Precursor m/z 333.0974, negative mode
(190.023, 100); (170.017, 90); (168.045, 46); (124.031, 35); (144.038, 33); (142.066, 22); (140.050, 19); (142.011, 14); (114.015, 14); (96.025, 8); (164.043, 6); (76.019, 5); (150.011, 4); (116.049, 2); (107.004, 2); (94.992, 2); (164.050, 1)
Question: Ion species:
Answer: [M-H]-
Question: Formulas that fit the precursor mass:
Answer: C11H19FN6OS2 (+0.3 ppm), C16H13F3N4O (+1.6 ppm), C9H21F2N4O3PS (+2.0 ppm), C10H15FN6O6 (+2.9 ppm), C15H23FO3S2 (-7.7 ppm); 82 CHNOPSFCl formulas within 10 ppm
Question: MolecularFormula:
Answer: C16H13F3N4O
Question: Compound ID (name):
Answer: N-[4-methyl-3-(trifluoromethyl)-1H-pyrazol-5-yl]-2-(quinolin-3-yl)acetamide
Question: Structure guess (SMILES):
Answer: [nH]1nc(C(F)(F)F)c(C)c1NC(=O)Cc1cnc2ccccc2c1
Question: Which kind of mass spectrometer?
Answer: Bruker timsTOF Pro 2
Question: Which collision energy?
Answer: 60 eV
Question: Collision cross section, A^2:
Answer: 176.6
